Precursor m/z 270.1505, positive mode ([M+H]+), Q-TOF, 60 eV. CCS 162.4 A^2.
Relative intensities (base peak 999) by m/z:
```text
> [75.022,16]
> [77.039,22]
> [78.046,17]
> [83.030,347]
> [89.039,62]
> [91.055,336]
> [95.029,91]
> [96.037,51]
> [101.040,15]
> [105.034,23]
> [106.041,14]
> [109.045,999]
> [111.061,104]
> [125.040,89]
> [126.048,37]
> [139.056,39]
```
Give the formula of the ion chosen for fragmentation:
C14H21FNO3+
m/z 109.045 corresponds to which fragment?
C7H6F+
Which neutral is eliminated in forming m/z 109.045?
C7H15NO3
Are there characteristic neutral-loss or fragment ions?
109.045 = fluorobenzyl; 77.039 = phenyl
From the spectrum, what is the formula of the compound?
C14H20FNO3
Degree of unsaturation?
5
Groups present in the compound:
amide; alcohol; benzene ring; aryl fluoride
Propose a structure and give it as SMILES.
CCC(C)(CO)NC(=O)COc1cc(C)ccc1F
Identify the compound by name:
2-(2-fluoro-5-methylphenoxy)-N-(1-hydroxy-2-methylbutan-2-yl)acetamide
